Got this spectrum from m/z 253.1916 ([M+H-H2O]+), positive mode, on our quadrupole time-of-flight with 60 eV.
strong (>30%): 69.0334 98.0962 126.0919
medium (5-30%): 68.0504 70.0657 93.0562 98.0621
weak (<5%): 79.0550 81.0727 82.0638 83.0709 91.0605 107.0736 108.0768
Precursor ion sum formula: C14H25N2O2+
Which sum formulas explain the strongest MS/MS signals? 126.0919 C7H12NO+; 98.0962 C6H12N+; 93.0562 C6H7N+; 82.0638 C5H8N+; 79.0550 C6H7+; 70.0657 C4H8N+; 69.0334 C4H5O+; 68.0504 C4H6N+
Which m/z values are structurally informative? 70.0657 = pyrrolinium (proline/pyrrolidine immonium)
Suggest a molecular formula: C14H26N2O3
Anyone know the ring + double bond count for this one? 3
Proposed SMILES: CCC(C(=O)NC(CO)CC(C)C)N1CCCC1=O
